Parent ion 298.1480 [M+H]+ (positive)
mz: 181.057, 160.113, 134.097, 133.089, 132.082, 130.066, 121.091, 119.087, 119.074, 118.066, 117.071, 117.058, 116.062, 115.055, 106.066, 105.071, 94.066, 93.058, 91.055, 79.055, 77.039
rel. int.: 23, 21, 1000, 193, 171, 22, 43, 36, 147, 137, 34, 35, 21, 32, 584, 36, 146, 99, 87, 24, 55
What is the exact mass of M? 297.1399
Which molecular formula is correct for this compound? C15H23NO3S
Substructures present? aniline nitrogen; sulfonamide; benzene ring
Any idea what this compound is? N-(4-tert-butylphenyl)-1-(oxolan-2-yl)methanesulfonamide
Give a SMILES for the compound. CC(C)(C)c1ccc(NS(=O)(=O)CC2CCCO2)cc1
Instrument: Bruker timsTOF Pro 2
Which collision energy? 60 eV
CCS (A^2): 171.8
